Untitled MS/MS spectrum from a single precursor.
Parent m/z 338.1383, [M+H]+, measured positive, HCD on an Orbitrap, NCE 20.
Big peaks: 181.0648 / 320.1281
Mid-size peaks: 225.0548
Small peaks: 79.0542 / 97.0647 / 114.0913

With [M+H]+ as the ion type, we get M = 338.1383 - 1.0073 = 337.1310.
Entry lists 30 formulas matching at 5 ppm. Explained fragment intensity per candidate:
C18H21F2NOS -0.5 ppm, 100%
C20H19NO4 -1.1 ppm, 100%
C11H21FN5O4P -1.5 ppm, 100%
C13H19N7O2S -3.2 ppm, 100%
Fragment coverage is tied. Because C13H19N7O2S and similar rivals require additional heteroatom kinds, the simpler C20H19NO4 is chosen (-1.1 ppm; RDBE 12).
Formulas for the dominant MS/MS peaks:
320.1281 C20H18NO3+, loss of water (H2O)
225.0548 C14H9O3+, loss of C6H11NO
181.0648 C13H9O+, loss of C7H11NO3
Substructures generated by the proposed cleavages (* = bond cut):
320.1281 *C(=O)c1ccccc1-c1ccccc1C(=O)NC1CC2CCC1O2
225.0548 *C(=O)c1ccccc1-c1ccccc1C(=O)O
It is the C20H19NO4 compound drawn as O=C(O)c1ccccc1-c1ccccc1C(=O)NC1CC2CCC1O2.
